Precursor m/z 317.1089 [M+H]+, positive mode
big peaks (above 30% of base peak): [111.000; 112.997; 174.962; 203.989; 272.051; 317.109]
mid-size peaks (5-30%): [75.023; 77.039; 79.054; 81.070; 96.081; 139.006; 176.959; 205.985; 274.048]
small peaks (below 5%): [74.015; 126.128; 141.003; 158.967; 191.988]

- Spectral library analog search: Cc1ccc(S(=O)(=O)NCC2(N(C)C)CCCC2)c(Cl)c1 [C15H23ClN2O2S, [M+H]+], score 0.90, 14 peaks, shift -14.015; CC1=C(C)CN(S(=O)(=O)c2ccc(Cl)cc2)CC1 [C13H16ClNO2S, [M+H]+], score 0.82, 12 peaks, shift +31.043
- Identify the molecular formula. C14H21ClN2O2S
- Molecular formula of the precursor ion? C14H22ClN2O2S+
- Which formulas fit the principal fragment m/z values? 272.051 C12H15ClNO2S+, 203.989 C7H7ClNO2S+, 174.962 C6H4ClO2S+, 111.000 C6H4Cl+, 81.070 C6H9+, 79.054 C6H7+, 77.039 C6H5+, 75.023 C6H3+
- Marker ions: 77.039 = phenyl
- Assigned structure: CN(C)C1(CNS(=O)(=O)c2ccccc2Cl)CCCC1
- Exam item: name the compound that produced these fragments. 2-chloro-N-{[1-(dimethylamino)cyclopentyl]methyl}benzene-1-sulfonamide
- Instrument: Bruker timsTOF Pro 2
- Energy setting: stepped 20/40/60 eV
- Collision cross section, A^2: 168.2
